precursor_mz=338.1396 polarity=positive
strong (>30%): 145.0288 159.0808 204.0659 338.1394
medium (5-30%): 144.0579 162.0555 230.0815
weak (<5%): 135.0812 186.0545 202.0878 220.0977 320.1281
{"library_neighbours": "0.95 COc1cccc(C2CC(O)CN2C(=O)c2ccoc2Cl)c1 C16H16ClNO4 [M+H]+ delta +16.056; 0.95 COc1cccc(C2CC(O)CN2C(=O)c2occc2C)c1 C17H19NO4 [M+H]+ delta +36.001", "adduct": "[M+H]+", "formula": "C20H19NO4", "fragments": "204.0659 C11H10NO3+, 159.0808 C11H11O+, 145.0288 C9H5O2+", "groups": "amide; alcohol; methoxy; benzene ring; pyrrolidine; furan", "smiles": "COc1cccc(C2CC(O)CN2C(=O)c2cc3ccccc3o2)c1", "instrument": "Bruker timsTOF Pro 2", "collision_energy": "20 eV", "ccs": "181.9"}
